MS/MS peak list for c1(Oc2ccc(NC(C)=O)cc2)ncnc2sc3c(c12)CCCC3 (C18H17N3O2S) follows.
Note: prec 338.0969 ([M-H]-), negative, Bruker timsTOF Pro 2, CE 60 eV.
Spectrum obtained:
strong (>30%): 134.0249 [C7H4NO2-] 177.0119 [C8H5N2OS-]
medium (5-30%): 78.0349 [C5H4N-] 106.0296 [C6H4NO-] 205.0444 [C10H9N2OS-]
CCS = 191.7
